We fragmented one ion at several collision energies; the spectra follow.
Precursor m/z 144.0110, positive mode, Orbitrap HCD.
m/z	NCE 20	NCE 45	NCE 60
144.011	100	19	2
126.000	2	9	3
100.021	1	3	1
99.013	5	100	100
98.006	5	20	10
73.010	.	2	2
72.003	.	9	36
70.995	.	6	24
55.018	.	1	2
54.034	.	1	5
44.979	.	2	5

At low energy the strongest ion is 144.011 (C5H6NO2S+), but at high energy 99.013 (C4H5NS+) outgrows it.
1. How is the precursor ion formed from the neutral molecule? [M+H]+
2. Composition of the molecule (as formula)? C5H5NO2S
3. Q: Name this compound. 2-(Thiazol-5-yl)acetic acid
4. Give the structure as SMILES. O=C(O)Cc1cncs1
